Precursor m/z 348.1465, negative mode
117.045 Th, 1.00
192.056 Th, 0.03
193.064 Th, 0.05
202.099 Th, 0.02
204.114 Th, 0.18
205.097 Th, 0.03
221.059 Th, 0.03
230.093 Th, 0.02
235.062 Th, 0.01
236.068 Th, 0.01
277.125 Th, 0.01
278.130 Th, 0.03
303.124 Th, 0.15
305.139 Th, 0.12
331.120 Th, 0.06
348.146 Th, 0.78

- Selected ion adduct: [M-H]-
- Which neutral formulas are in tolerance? C19H19N5O2 (-0.3 ppm), C10H26Cl2FN7O (-6.3 ppm), C11H20FN7O5 (+8.0 ppm), C13H27ClF3N3S (-8.2 ppm), C14H25FN3O4P (-8.3 ppm); 50 CHNOPSFCl formulas within 10 ppm
- What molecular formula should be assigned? C19H19N5O2
- Major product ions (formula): 331.120 C19H15N4O2-; 204.114 C11H14N3O-; 117.045 C7H5N2-
- Proposed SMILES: O=C(Nc1ccc(C(=O)N2CCCCC2)nc1)c1cccc2cn[nH]c12
- Name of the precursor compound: N-[6-(piperidine-1-carbonyl)pyridin-3-yl]-1H-indazole-7-carboxamide
- Which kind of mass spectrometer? Bruker timsTOF Pro 2
- Collision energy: 40 eV
- Collision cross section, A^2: 202.7
